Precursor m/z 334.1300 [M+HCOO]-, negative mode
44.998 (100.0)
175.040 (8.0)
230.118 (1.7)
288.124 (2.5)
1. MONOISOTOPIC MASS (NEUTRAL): 289.1314
2. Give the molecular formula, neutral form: C16H19NO4
3. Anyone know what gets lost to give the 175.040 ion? C7H13NO3
4. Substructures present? amide; benzene ring
5. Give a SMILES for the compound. Cc1cc(=O)oc2cc(OCC(=O)NCC(C)C)ccc12
6. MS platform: Orbitrap ID-X, MSn scans merged into one pseudo-MS2
7. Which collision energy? merged NCE 15/20/40/60
